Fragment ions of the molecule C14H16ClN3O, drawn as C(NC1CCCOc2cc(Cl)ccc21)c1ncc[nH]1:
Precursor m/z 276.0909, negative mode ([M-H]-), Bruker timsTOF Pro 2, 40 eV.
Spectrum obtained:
High (over 30%)	96.056 [C4H6N3-]	126.995 [C6H4ClO-]	154.007 [C7H5ClNO-]
Mid (5 to 30%)	151.991 [C7H3ClNO-]	179.027 [C10H8ClO-]
Low (up to 5%)	80.038 [C4H4N2-]	81.046 [C4H5N2-]	196.051 [C11H6N3O-]	196.062
CCS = 164.0
